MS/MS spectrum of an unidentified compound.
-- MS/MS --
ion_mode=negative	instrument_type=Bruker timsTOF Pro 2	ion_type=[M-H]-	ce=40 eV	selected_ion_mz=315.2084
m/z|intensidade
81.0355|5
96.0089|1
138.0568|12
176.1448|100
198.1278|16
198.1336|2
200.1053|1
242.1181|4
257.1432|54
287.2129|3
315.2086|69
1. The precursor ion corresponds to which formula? C19H27N2O2-
2. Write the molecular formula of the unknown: C19H28N2O2
3. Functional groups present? amide; lactam; benzene ring
4. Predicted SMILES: CC(C)c1cccc(C(C)C)c1NC(=O)C1CCN(C)C(=O)C1
5. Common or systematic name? N-[2,6-bis(propan-2-yl)phenyl]-1-methyl-2-oxopiperidine-4-carboxamide
